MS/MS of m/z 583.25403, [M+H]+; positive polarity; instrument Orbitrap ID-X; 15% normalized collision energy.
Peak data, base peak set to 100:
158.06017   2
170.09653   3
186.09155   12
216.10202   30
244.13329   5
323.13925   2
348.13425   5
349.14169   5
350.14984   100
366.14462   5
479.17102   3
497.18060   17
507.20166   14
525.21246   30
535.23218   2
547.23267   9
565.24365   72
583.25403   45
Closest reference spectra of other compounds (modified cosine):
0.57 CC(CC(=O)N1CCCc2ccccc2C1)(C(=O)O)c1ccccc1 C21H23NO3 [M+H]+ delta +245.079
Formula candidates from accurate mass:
C23H40F2N6O5S2 (-0.4 ppm), C24H42N2O12S (+1.6 ppm), C33H34N4O6 (-1.9 ppm); 272 CHNOPSFCl formulas within 5 ppm
What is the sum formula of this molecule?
C33H34N4O6
Which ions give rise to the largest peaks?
565.24365 C33H33N4O5+; 350.14984 C20H20N3O3+; 216.10202 C13H14NO2+
Neutral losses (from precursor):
H2O (water) to 565.24365
Class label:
Pyrroloindoles
Functional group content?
lactam, alcohol, methoxy, aniline nitrogen, benzene ring, indole, piperazine
Structure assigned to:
Okaramine D
Canonical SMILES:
COC1C2(O)C(=O)N3C=CC(C)(C)c4[nH]c5ccccc5c4C=C3C(=O)N2C23C(CO)C(C)(C)N2c2ccccc2C13O
Taxonomic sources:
Penicillium simplicissimum
